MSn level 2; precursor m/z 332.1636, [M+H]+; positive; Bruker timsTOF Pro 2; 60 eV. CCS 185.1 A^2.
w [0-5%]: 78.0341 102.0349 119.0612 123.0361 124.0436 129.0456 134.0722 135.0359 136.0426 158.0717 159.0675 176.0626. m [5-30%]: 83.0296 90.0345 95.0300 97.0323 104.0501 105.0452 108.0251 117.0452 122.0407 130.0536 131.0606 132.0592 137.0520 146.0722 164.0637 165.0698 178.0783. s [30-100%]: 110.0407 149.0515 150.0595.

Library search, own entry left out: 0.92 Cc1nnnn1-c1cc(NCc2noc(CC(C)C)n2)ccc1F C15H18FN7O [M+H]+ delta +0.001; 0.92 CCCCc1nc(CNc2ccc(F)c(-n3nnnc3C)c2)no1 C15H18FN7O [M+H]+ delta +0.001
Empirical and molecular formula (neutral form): C15H18FN7O
Loss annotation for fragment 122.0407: C8H14N6O
SMILES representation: Cc1nnnn1-c1cc(NCc2noc(C(C)(C)C)n2)ccc1F
